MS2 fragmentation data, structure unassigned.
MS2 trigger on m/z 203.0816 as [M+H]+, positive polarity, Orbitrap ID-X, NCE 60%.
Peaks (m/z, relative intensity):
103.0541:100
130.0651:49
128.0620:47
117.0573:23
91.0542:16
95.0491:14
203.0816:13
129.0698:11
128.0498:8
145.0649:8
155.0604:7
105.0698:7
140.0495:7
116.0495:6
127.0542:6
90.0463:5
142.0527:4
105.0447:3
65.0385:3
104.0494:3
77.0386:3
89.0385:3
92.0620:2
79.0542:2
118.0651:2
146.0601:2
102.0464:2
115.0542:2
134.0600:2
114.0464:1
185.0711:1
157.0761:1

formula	C11H10N2O2
smiles	Cc1ccccc1-c1cc(C(=O)O)[nH]n1
name	3-(2-methylphenyl)-1H-pyrazole-5-carboxylic acid
